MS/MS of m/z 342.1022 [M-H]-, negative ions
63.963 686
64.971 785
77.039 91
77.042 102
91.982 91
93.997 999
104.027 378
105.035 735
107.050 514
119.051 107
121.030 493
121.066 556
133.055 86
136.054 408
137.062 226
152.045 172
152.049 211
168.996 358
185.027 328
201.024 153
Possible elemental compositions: C15H21NO6S (+1.5 ppm), C13H15F6N3O (-7.2 ppm), C13H20F3NO4S (+8.6 ppm); 70 CHNOPSFCl formulas within 10 ppm
Which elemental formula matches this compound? C15H21NO6S
Annotated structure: COCc1ccc(OC)c(S(=O)(=O)N(C)C2CC(C(=O)O)C2)c1
Compound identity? (1s,3s)-3-[N-methyl-2-methoxy-5-(methoxymethyl)benzenesulfonamido]cyclobutane-1-carboxylic acid
Instrument: Bruker timsTOF Pro 2
Energy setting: 60 eV
Collision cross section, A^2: 177.9
